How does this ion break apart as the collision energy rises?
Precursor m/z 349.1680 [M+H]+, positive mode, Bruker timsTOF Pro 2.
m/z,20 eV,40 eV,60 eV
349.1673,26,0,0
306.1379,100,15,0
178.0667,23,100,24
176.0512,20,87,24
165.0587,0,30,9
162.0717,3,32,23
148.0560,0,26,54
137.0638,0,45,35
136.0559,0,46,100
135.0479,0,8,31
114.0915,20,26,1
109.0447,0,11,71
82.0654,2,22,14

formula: C17H21FN4O3
smiles: COCC1CC(OC)CN1C(=O)c1cn(-c2cc(C)cc(F)c2)nn1
